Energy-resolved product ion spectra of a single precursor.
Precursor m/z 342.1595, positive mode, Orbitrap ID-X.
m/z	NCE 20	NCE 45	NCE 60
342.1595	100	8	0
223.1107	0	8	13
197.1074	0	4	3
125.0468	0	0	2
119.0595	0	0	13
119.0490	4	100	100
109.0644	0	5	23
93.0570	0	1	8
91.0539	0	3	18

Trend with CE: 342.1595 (C22H20N3O+) dominant early, 119.0490 (C8H7O+) dominant late.
adduct	[M+H]+
fragments	119.0490 C8H7O+; 91.0539 C7H7+
formula	C22H19N3O
smiles	Cc1cccc(C(=O)Nc2c(-c3ccccc3)nc3cc(C)ccn23)c1
